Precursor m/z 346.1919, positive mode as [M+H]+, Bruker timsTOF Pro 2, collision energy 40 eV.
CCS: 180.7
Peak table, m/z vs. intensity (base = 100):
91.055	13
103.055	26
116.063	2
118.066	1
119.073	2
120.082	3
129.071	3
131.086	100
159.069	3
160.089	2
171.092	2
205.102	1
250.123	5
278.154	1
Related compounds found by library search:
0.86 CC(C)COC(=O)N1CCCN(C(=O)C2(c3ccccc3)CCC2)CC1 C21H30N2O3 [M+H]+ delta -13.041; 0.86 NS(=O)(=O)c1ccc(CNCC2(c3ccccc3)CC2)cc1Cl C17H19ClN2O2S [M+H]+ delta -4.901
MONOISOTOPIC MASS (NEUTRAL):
345.1841
Which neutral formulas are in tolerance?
C9H22F3N9O2 (-0.7 ppm), C22H23N3O (+1.5 ppm), C13H30Cl2FN5 (-4.7 ppm), C18H29ClFNO2 (-7.1 ppm), C19H27N3OS (-8.3 ppm); 37 CHNOPSFCl formulas within 10 ppm
Which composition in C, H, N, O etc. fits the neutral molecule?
C22H23N3O
Going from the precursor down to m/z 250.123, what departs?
C5H8N2
Class-specific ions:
91.055 = benzyl/tropylium
Unsaturation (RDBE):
13
Please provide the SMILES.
O=C(NCc1ccc(Cn2cccn2)cc1)C1(c2ccccc2)CCC1
